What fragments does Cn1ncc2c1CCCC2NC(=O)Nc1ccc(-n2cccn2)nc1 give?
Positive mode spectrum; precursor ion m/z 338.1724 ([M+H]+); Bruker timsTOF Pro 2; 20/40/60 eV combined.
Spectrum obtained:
   Ion m/z     Height annotation
================================
  187.0621        100   C9H7N4O+
  135.0922         74   C8H11N2+
  338.1732         62 C17H20N7O+
  204.0884         26  C9H10N5O+
  161.0827         24    C8H9N4+
  117.0572         17     C8H7N+
  119.0243         11   C6H3N2O+
  152.1188          9   C8H14N3+
  134.0722          6    C7H8N3+
  158.0483          6
   94.0654          6     C6H8N+
   93.0450          6    C5H5N2+
  160.0520          5   C8H6N3O+
  133.0400          5   C7H5N2O+
  159.0550          4   C9H7N2O+
  116.0500          4     C8H6N+
